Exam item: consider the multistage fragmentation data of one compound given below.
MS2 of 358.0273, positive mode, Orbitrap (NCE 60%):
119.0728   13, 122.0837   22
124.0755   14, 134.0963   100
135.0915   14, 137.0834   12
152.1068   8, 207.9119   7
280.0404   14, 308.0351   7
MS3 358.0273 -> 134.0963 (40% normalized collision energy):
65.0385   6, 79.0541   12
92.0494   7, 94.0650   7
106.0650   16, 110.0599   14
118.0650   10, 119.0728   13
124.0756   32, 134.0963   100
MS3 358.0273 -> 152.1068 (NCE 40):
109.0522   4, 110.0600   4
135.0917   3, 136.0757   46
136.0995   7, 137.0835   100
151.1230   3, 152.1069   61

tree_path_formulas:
C15H15Cl3N3O+ -(C6H3Cl3N2O)-> C9H12N+
Q: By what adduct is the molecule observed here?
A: [M+H]+
Q: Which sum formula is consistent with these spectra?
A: C15H14Cl3N3O
Q: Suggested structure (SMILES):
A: Cc1ccnc(C(C)C)c1NC(=O)c1cc(Cl)c(Cl)nc1Cl
